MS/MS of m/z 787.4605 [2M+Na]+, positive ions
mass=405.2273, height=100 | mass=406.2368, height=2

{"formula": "C22H30N4O2", "precursor_ion": "C44H60N8NaO4+", "rdbe": "10", "instrument": "Bruker timsTOF Pro 2", "collision_energy": "20 eV", "ccs": "271.4"}
